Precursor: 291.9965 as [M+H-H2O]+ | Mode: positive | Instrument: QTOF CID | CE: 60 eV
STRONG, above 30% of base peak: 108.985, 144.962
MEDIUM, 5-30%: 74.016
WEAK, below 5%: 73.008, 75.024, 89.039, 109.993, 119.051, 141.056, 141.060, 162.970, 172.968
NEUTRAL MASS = 308.9993
PRECURSOR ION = C11H12Cl2NO2S+
FORMULA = C11H13Cl2NO3S
GROUPS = alcohol, sulfonamide, benzene ring, aryl chloride
SMILES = CC1(O)CC(NS(=O)(=O)c2cc(Cl)cc(Cl)c2)C1
